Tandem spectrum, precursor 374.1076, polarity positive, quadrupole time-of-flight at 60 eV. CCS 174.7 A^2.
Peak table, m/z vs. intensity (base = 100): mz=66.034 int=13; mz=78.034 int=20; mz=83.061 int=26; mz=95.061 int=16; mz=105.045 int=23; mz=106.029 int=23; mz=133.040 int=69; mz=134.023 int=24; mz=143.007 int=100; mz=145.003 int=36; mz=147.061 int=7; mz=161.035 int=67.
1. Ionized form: [M+H]+
2. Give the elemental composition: C19H17ClFN3O2
3. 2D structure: Cc1noc2ncc(C(=O)N3CCCC3Cc3c(F)cccc3Cl)cc12
